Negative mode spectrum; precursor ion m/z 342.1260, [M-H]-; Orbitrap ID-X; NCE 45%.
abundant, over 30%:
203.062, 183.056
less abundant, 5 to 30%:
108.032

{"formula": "C18H18FN3O3", "fragments": "183.056 C11H7N2O-; 108.032 C5H4N2O-", "smiles": "O=C(CC1CCCC(=O)N1)Nc1ccc(Oc2ccccc2F)nc1"}
